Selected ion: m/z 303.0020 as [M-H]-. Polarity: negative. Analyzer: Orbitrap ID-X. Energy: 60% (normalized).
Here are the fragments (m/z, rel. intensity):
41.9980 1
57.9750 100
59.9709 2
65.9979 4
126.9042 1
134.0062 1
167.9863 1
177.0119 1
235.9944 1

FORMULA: C12H8N4O2S2
FRAGMENTS: 65.9979 C3NO-
SMILES: N#CC1C(=O)Nc2[nH]c(=S)[nH]c(=O)c2C1c1cccs1
